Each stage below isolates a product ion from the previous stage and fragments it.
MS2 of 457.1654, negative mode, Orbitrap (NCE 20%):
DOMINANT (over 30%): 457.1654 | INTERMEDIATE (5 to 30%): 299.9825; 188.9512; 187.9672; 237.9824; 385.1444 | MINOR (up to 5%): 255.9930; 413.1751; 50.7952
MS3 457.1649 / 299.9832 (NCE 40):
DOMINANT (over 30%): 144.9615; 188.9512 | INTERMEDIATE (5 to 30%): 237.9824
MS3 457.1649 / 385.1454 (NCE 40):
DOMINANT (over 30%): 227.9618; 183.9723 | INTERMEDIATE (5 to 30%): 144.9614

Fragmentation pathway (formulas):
C22H31Cl2N2O4-, minus C10H23N gives C12H8Cl2NO4-
C22H31Cl2N2O4-, minus C3H4O2 gives C19H27Cl2N2O2-
1. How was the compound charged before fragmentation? [M-H]-
2. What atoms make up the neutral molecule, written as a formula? C22H32Cl2N2O4
3. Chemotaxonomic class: Amino acids, peptides, and analogues
4. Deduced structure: CCCCCN(CCCCC)C(=O)C(CCC(=O)O)NC(=O)c1ccc(Cl)c(Cl)c1
5. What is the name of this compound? Lorglumide
